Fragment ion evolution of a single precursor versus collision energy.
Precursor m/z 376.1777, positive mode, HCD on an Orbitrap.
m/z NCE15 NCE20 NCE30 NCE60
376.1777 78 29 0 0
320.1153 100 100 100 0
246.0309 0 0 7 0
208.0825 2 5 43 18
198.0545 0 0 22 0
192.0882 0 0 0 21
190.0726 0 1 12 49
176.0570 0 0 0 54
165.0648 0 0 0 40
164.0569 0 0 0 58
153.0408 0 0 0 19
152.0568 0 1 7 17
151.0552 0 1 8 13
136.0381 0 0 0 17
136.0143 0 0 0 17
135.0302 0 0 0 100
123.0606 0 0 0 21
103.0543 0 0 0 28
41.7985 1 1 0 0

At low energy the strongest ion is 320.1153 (C14H15FN5O3+), but at high energy 135.0302 (C5H3N4O+) outgrows it.
What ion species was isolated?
[M+H]+
Write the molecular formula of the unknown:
C18H22FN5O3
SMILES:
n1cc2c(=O)[nH]c(NCC(O)COc3ccc(F)cc3)nc2n1C(C)(C)C
